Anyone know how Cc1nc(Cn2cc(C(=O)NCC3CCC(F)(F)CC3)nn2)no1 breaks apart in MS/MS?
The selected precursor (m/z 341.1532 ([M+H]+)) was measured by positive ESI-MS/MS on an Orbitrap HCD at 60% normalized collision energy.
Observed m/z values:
[[225.063, 22] | [113.076, 25] "C7H10F+" | [112.050, 11] "C4H6N3O+" | [97.039, 27] "C4H5N2O+" | [96.055, 39] | [95.048, 22] "C6H7O+" | [93.069, 43] "C7H9+" | [91.054, 26] "C7H7+" | [69.044, 10] "C3H5N2+" | [68.013, 29] "C3H2NO+" | [67.029, 13] "C3H3N2+" | [57.044, 10] "C2H5N2+" | [56.013, 100] "C2H2NO+" | [55.029, 24] "C2H3N2+" | [43.029, 11] "CH3N2+" | [43.018, 34] "C2H3O+"]
